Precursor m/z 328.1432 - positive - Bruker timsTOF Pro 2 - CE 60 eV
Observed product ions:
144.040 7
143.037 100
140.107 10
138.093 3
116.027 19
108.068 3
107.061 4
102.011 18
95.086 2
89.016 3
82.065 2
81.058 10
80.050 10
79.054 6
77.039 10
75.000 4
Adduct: [M+H]+
Formula: C15H22ClN3O3
Smiles: Cc1nn(CC(=O)N2CCCCC2CCC(=O)O)c(C)c1Cl
Name: 3-{1-[2-(4-chloro-3,5-dimethyl-1H-pyrazol-1-yl)acetyl]piperidin-2-yl}propanoic acid
